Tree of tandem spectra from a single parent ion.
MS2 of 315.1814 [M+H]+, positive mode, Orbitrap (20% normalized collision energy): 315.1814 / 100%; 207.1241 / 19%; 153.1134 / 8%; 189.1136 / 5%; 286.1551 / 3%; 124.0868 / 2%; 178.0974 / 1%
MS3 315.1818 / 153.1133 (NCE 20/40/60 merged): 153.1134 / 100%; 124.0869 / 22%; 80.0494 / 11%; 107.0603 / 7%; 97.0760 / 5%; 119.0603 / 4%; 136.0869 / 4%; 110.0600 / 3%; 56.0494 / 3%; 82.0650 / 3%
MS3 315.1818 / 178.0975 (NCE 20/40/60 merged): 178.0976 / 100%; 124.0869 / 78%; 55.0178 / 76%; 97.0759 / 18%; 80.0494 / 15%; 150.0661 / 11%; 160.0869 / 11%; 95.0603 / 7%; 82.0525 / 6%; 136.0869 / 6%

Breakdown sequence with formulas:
C17H23N4O2+, minus C10H10O2 gives C7H13N4+
C17H23N4O2+, minus C8H11NO gives C9H12N3O+
FORMULA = C17H22N4O2
SMILES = Cc1cccc(OCCC(=O)Nc2cn[nH]c2C2CCNC2)c1
